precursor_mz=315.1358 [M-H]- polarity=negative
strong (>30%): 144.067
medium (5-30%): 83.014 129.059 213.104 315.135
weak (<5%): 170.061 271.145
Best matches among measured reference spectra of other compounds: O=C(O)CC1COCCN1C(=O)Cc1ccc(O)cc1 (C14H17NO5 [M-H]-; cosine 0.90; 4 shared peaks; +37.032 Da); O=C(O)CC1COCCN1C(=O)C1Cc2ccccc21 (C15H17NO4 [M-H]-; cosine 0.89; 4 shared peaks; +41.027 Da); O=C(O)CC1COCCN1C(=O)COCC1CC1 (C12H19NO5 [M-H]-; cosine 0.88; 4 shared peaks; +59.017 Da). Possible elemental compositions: C17H20N2O4 (+2.4 ppm), C16H25ClO4 (-3.4 ppm), C7H19ClF2N10 (-6.3 ppm), C12H20F4N2O3 (+6.6 ppm); 46 CHNOPSFCl formulas within 10 ppm. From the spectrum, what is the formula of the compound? C17H20N2O4. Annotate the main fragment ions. 271.145 C16H19N2O2-, 213.104 C13H13N2O-, 144.067 C6H10NO3-, 129.059 C9H7N-, 83.014 C4H3O2-. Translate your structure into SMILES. O=C(O)CC1COCCN1C(=O)CCc1ccc2[nH]ccc2c1. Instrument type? Bruker timsTOF Pro 2. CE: 20/40/60 eV combined. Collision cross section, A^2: 171.7.
